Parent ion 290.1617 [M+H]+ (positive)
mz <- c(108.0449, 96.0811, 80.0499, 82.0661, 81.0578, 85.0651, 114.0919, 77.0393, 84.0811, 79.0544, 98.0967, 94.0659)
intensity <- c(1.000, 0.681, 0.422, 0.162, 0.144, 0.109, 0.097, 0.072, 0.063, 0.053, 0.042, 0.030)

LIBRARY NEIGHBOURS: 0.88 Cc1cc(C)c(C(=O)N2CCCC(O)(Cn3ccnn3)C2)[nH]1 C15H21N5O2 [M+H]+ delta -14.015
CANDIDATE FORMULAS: C14H19N5O2 (+1.9 ppm), C14H27NOS2 (+3.5 ppm), C13H24ClN3O2 (-4.4 ppm); 12 CHNOPSFCl formulas within 10 ppm
FORMULA: C14H19N5O2
FRAGMENTS: 108.0449 C6H6NO+, 96.0811 C6H10N+, 82.0661 C5H8N+, 81.0578 C5H7N+, 80.0499 C5H6N+
SMILES: Cc1cc[nH]c1C(=O)N1CCCC(O)(Cn2ccnn2)C1
NAME: 1-(3-methyl-1H-pyrrole-2-carbonyl)-3-[(1H-1,2,3-triazol-1-yl)methyl]piperidin-3-ol
INSTRUMENT: Bruker timsTOF Pro 2
COLLISION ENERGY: 60 eV
